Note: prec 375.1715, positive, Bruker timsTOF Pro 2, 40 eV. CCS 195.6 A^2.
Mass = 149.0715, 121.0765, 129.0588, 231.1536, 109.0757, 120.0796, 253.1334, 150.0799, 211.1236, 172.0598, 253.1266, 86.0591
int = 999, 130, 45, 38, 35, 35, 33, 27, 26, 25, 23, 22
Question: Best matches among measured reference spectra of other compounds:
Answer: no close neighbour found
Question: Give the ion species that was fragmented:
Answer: [M+Na]+
Question: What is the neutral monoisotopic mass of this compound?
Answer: 352.1821
Question: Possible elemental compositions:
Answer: C18H28N2O3S (+0.6 ppm), C15H27ClF2N4O (-5.3 ppm), C15H30Cl2N4O (+7.4 ppm); 45 CHNOPSFCl formulas within 10 ppm
Question: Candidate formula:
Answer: C18H28N2O3S
Question: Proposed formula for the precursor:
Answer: C18H28N2NaO3S+
Question: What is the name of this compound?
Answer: 1-[2-(cyclohexylimino)-4-methyl-1,2-dihydropyridin-1-yl]-2-(2-methylpropanesulfonyl)ethan-1-one
Question: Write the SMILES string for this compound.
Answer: Cc1ccn(C(=O)CS(=O)(=O)CC(C)C)c(=NC2CCCCC2)c1
